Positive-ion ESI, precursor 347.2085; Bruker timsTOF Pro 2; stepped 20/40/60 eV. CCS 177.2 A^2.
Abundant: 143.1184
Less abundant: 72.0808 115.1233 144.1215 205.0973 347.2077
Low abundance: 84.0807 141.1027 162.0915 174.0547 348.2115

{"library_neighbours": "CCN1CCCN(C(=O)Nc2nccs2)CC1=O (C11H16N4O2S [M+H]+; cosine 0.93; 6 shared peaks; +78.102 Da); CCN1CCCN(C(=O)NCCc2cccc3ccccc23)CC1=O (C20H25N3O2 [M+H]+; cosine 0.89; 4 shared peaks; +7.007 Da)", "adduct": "[M+H]+", "candidate_formulas": "C11H26N10OS (+0.1 ppm), C13H29F3N4OS (-0.6 ppm), C18H26N4O3 (+2.1 ppm), C16H23FN8 (-5.0 ppm); 28 CHNOPSFCl formulas within 10 ppm", "formula": "C18H26N4O3", "smiles": "CCN1CCCN(C(=O)NCCc2cccc(C(=O)NC)c2)CC1=O"}
